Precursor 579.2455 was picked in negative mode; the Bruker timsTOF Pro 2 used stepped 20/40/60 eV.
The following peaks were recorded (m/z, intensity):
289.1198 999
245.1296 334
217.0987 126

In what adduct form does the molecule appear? [2M-H]-
Based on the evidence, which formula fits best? C15H18N2O4
Which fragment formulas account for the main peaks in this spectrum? 289.1198 C15H17N2O4-; 245.1296 C14H17N2O2-; 217.0987 C12H13N2O2-
Structure, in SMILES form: CCN1CCCN(C(=O)c2cccc(C(=O)O)c2)CC1=O
Structure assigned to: 3-(4-ethyl-3-oxo-1,4-diazepane-1-carbonyl)benzoic acid
